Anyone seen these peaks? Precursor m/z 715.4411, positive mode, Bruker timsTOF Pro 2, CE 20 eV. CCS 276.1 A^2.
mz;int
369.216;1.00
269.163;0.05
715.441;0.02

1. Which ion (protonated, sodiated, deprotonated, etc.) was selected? [2M+Na]+
2. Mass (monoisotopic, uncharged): 346.2256
3. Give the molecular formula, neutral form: C20H30N2O3
4. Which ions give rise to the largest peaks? 369.216 C20H30N2NaO3+, 269.163 C15H22N2NaO+
5. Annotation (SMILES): Cc1ccc(C2CC(C)N(C(=O)CN(C)C(=O)OC(C)(C)C)C2)cc1
